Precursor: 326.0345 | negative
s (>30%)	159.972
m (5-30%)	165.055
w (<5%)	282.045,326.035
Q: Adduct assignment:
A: [M-H]-
Q: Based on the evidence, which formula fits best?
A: C15H15Cl2NO3
Q: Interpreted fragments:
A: 282.045 C14H14Cl2NO-
Q: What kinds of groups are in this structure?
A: carboxylic acid; amide; benzene ring; aryl chloride
Q: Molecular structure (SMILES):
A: O=C(O)C1C2CCC(C2)C1C(=O)Nc1ccc(Cl)c(Cl)c1
Q: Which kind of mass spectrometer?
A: Orbitrap ID-X
Q: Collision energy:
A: NCE 30
